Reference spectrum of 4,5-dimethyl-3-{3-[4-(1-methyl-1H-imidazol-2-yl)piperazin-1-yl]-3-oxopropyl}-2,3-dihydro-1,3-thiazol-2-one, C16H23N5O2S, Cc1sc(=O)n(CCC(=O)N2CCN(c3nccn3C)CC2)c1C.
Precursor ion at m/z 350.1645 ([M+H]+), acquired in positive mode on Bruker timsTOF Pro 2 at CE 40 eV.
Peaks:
large [> 30 %]: 130.0326 [C5H8NOS+] / 142.0322 [C6H8NOS+] / 167.1295 [C8H15N4+] / 184.0432 [C8H10NO2S+] / 221.1400 [C11H17N4O+] | medium [5–30 %]: 114.0375 [C5H8NS+] / 124.0866 [C6H10N3+] / 165.1130 [C8H13N4+] / 203.1294 [C11H15N4+] | small [≤ 5 %]: 98.0715 [C4H8N3+] / 124.0753 [C7H10NO+] / 179.1298 [C9H15N4+] / 350.1648 [C16H24N5O2S+]
CCS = 175.7
